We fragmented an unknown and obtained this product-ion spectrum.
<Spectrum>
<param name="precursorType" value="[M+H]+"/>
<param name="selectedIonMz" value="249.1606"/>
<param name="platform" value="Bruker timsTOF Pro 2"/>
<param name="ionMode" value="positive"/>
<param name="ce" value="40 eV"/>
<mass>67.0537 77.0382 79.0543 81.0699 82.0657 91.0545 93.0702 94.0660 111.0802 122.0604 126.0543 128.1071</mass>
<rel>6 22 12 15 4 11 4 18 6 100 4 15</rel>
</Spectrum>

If [M+H]+ is correct, the neutral compound is 249.1606 - 1.0073 = 248.1533 Da.
Exam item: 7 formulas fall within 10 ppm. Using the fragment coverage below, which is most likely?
C7H20N8S +0.6 ppm, 37%
C14H20N2O2 +3.4 ppm, 100%
C9H21ClN6 +6.9 ppm, 69%
C7H17FN8O +9.6 ppm, 38%
The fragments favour C14H20N2O2 (+3.4 ppm; RDBE 6).
Subformula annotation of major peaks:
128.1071 C7H14NO+, loss of C7H7NO
122.0604 C7H8NO+, loss of C7H13NO
94.0660 C6H8N+, loss of C8H13NO2
91.0545 C7H7+, loss of C7H14N2O2
81.0699 C6H9+, loss of C8H12N2O2
79.0543 C6H7+, loss of C8H14N2O2
77.0382 C6H5+, loss of C8H16N2O2
Which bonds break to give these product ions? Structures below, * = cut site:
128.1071 *N1CCC2(CCOC2)C1
122.0604 *C(=O)c1[nH]c(C)cc1C
94.0660 *c1[nH]c(C)cc1C
Output: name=7-(3,5-dimethyl-1H-pyrrole-2-carbonyl)-2-oxa-7-azaspiro[4.4]nonane; formula=C14H20N2O2; smiles=O=C(c1[nH]c(C)cc1C)N1CCC2(CCOC2)C1
